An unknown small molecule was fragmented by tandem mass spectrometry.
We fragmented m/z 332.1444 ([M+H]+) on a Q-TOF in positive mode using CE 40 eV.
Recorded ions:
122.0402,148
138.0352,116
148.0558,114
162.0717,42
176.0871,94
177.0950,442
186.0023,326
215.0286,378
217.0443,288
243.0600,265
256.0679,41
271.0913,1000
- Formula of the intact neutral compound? C14H22FN3O3S
- Molecular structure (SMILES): N(C)S(=O)(=O)c1ccc(N2CCC(NCCO)CC2)c(F)c1
